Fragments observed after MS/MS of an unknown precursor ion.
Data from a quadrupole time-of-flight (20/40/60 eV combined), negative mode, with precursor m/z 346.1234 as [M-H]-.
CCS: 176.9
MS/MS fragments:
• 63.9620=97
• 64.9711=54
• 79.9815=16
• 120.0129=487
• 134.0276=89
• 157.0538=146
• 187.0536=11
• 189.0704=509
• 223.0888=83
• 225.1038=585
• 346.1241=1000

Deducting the [M-H]- adduct from the precursor gives 346.1234 + 1.0073 = 347.1307 Da.
formula_candidates=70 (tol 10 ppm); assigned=C17H21N3O3S; error=+0.9 ppm; rdbe=9
The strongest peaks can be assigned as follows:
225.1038 C14H13N2O-, loss of C3H7NO2S
189.0704 C7H13N2O2S-, loss of C10H7NO
157.0538 C10H7NO-, loss of C7H13N2O2S
134.0276 C4H8NO2S-, loss of C13H12N2O
120.0129 C3H6NO2S-, loss of C14H14N2O
64.9711 HO2S-, loss of C17H19N3O
63.9620 O2S-, loss of C17H20N3O
Fragment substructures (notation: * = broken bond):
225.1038 *C1CCN(Cc2cc3ccccc3[nH]c2=O)C1
189.0704 *N1CCC(S(=O)(=O)NC2CC2)C1
157.0538 *Cc1cc2ccccc2[nH]c1=O
120.0129 *S(=O)(=O)NC1CC1
We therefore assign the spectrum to O=c1[nH]c2ccccc2cc1CN1CCC(S(=O)(=O)NC2CC2)C1, a compound of formula C17H21N3O3S.
